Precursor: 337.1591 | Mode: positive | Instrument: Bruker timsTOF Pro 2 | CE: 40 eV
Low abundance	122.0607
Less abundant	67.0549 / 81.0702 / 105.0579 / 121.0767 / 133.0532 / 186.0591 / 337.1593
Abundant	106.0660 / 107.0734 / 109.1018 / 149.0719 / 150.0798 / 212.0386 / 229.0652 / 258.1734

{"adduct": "[M+H]+", "neutral_mass": "336.1508", "fragments": "258.1734 C16H22N2O+, 212.0386 C9H10NO3S+, 106.0660 C7H8N+", "formula": "C17H24N2O3S", "groups": "amide, aniline nitrogen, sulfonamide, benzene ring", "smiles": "Cc1ccc(C(=O)NCC2CC3CCC2C3)cc1NS(C)(=O)=O"}
